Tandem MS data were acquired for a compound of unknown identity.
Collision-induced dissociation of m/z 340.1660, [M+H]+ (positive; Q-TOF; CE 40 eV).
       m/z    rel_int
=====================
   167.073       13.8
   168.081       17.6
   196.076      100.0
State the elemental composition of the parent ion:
C19H22N3O3+
Peak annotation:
196.076 C13H10NO+, 168.081 C12H10N+, 167.073 C12H9N+
Which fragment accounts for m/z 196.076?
C13H10NO+
Elemental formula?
C19H21N3O3
Resolved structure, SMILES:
COC1CC(C(N)=O)N(C(=O)c2cccc(-c3ccccn3)c2C)C1
Can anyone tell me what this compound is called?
(2S,4S)-4-methoxy-1-[2-methyl-3-(pyridin-2-yl)benzoyl]pyrrolidine-2-carboxamide
